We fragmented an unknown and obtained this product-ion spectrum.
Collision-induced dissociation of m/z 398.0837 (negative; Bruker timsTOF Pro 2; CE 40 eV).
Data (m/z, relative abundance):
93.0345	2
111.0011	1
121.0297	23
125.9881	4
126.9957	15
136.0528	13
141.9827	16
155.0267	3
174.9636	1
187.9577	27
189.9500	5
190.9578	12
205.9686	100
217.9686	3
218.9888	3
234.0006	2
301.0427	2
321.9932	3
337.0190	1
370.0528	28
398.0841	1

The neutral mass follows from [M-H]- as 398.0837 + 1.0073 = 399.0910 Da.
Taking C18H22ClNO5S from the 180 candidates at 10 ppm (+0.6 ppm error, RDBE 8).
Annotated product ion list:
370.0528 C16H17ClNO5S-, loss of ethylene (C2H4)
205.9686 C6H5ClNO3S-, loss of C12H16O2
187.9577 C6H3ClNO2S-, loss of C12H18O3
126.9957 C6H4ClO-, loss of C12H17NO4S
121.0297 C7H5O2-, loss of C11H16ClNO3S
Parts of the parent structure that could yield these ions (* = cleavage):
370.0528 *Oc1ccc(Cl)cc1S(=O)(=O)NCCc1ccc(OC)c(OC)c1
205.9686 *NS(=O)(=O)c1cc(Cl)ccc1O*
187.9577 *NS(=O)(=O)c1cc(Cl)ccc1*
126.9957 *Oc1ccc(Cl)cc1*
The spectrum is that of 5-chloro-N-[2-(3,4-dimethoxyphenyl)ethyl]-2-ethoxybenzene-1-sulfonamide, C18H22ClNO5S, SMILES CCOc1ccc(Cl)cc1S(=O)(=O)NCCc1ccc(OC)c(OC)c1.
